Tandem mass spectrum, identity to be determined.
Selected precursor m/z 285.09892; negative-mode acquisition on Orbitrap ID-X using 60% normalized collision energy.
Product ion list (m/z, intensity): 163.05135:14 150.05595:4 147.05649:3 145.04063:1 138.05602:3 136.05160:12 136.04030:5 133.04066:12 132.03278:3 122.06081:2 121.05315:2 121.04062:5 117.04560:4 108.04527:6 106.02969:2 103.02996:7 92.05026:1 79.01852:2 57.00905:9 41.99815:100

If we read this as [M-H]-, the neutral should be 285.09892 + 1.0073 = 286.1062 Da.
Formula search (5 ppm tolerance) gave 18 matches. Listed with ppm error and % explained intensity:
C14H14N4O3 -1.4 ppm, 100%
C9H15ClN8O +1.6 ppm, 100%
C8H15N8O2P +2.2 ppm, 100%
C8H20Cl2N6O -4.8 ppm, 68%
Result: C14H14N4O3 (-1.4 ppm, RDBE 10). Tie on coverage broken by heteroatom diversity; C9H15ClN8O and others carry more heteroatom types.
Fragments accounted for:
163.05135 C8H7N2O2-, loss of C6H6N2O
150.05595 C8H8NO2-, loss of C6H5N3O
136.05160 C6H6N3O-, loss of C8H7NO2
136.04030 C7H6NO2-, loss of C7H7N3O
133.04066 C7H5N2O-, loss of C7H8N2O2
121.04062 C6H5N2O-, loss of C8H8N2O2
108.04527 C6H6NO-, loss of C8H7N3O2
103.02996 C6H3N2-, loss of C8H10N2O3
41.99815 CNO-, loss of C13H13N3O2; cyanate
Structural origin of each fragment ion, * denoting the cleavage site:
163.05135 *N=Cc1c(CO)cnc(C)c1O
136.04030 *c1c(CO)cnc(C)c1O
133.04066 *N=Cc1c(*)cnc(C)c1O
121.04062 *NC(=O)c1ccncc1
Compound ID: Pyridoxal isonicotinoyl hydrazone; molecular formula C14H14N4O3; SMILES Cc1ncc(CO)c(C=NNC(=O)c2ccncc2)c1O
The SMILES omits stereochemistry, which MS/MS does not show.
